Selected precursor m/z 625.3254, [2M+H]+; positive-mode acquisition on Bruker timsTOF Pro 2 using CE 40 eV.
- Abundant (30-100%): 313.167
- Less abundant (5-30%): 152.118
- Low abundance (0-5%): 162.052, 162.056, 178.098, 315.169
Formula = C17H20N4O2
Smiles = O=C(c1ccc(C2CC2)nc1O)N1CCCC(c2ccn[nH]2)C1
